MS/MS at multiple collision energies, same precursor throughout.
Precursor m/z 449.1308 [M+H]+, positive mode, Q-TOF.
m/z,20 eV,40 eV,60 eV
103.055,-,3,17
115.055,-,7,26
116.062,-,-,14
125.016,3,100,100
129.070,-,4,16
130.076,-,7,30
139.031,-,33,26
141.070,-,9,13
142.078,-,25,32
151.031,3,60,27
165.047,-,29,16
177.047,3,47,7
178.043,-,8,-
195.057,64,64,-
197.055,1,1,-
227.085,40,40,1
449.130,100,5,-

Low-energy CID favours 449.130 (C22H26ClN2O4S+), whereas high-energy CID favours 125.016 (C7H6Cl+).
{"formula": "C22H25ClN2O4S", "smiles": "CNS(=O)(=O)c1cccc2c1CCN(C(=O)C1(c3ccccc3Cl)CCOCC1)C2", "name": "2-[4-(2-chlorophenyl)oxane-4-carbonyl]-N-methyl-1,2,3,4-tetrahydroisoquinoline-5-sulfonamide"}
